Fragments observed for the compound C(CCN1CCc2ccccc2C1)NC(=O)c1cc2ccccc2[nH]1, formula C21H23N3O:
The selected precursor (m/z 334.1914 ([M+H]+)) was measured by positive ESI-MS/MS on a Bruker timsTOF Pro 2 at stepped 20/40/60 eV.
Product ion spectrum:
mass:
89.0390; 116.0500; 118.0659; 130.0654; 144.0450; 146.0972; 174.1279; 201.1029; 334.1922
relative abundance:
8.5; 13.1; 3.7; 5.2; 100.0; 3.3; 2.9; 39.4; 50.1
